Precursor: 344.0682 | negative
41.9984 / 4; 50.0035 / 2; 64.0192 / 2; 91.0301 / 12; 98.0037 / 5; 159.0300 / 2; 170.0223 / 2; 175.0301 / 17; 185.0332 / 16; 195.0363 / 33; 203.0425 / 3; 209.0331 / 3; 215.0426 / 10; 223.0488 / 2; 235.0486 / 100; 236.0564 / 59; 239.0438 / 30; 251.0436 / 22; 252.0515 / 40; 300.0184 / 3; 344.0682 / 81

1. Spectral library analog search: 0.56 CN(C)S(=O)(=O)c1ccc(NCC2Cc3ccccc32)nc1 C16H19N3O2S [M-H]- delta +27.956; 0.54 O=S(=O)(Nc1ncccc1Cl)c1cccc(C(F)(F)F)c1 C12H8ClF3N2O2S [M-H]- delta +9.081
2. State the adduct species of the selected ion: [M-H]-
3. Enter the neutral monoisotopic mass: 345.0759
4. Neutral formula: C14H14F3N3O2S
5. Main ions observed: 235.0486 C12H6F3N2-, 215.0426 C12H5F2N2-, 195.0363 C12H4FN2-, 91.0301 C5H3N2-
6. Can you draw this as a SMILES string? CN(C)S(=O)(=O)c1ccc(Nc2cccc(C(F)(F)F)c2)nc1
7. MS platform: Orbitrap ID-X, MSn scans merged into one pseudo-MS2
8. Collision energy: stepped or merged NCE 20/40/45/60
